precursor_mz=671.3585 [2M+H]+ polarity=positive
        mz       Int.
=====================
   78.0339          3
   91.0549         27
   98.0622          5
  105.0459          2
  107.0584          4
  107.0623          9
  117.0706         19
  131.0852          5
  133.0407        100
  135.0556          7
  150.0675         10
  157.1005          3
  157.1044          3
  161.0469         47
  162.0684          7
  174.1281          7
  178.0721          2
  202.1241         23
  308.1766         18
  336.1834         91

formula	C19H21N5O
smiles	Cn1nnc2cc(C(=O)N3CCCC3CCc3ccccc3)cnc21
instrument	Bruker timsTOF Pro 2
collision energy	60 eV
ccs	251.2
